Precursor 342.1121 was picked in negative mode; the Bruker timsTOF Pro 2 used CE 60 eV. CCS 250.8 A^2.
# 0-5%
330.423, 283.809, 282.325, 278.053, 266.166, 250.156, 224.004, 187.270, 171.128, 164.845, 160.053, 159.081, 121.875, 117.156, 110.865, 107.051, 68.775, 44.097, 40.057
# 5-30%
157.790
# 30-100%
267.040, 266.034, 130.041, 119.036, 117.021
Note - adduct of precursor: [M-H]-. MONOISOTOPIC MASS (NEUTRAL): 343.1200. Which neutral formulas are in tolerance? C17H18ClN5O (-1.8 ppm), C20H19F2NS (-3.6 ppm), C10H14F5N7O (+4.0 ppm); 67 CHNOPSFCl formulas within 10 ppm. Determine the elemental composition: C17H18ClN5O. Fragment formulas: 130.041 C7H4N3-, 119.036 C5H3N4-, 117.021 C5HN4-. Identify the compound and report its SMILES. CN1CCOC(C(Nc2cnc(C#N)cn2)c2ccc(Cl)cc2)C1.
